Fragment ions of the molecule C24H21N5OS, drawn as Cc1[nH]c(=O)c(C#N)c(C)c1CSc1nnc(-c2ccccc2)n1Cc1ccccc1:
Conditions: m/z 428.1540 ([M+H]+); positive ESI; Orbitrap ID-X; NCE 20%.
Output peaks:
strong (>30%): 268.090
medium (5-30%): 91.054 280.090 428.153
weak (<5%): 131.060 161.071
